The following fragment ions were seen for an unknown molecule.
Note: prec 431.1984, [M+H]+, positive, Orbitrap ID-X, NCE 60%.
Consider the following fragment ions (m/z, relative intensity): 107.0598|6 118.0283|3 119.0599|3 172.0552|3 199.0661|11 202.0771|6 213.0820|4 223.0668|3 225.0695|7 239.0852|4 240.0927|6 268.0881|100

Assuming [M+H]+, subtracting the adduct gives 431.1984 - 1.0073 = 430.1911 Da for the neutral.
Got 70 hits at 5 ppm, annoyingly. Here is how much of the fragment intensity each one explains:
C14H29F3N8S2 +0.6 ppm, 84%
C24H23FN6O -1.4 ppm, 100%
C16H25ClF2N10 -2.1 ppm, 83%
C13H28F2N8O4S -2.6 ppm, 74%
Most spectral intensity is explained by C24H23FN6O; it sits at -1.4 ppm with RDBE 16.
Assigned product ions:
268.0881 C15H11FN3O+, loss of C9H13N3
240.0927 C14H11FN3+, loss of C10H13N3O
223.0668 C14H8FN2+, loss of C10H16N4O
202.0771 C11H9FN3+, loss of C13H15N3O
107.0598 C6H7N2+, loss of C18H17FN4O
Identified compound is 1-[1-(4-FLUOROPHENYL)-3-METHYL-5-(1H-PYRROL-1-YL)-1H-PYRAZOLE-4-CARBONYL]-4-(PYRIDIN-2-YL)PIPERAZINE; C24H23FN6O; c1ccn(-c2c(C(=O)N3CCN(c4ccccn4)CC3)c(C)nn2-c2ccc(F)cc2)c1
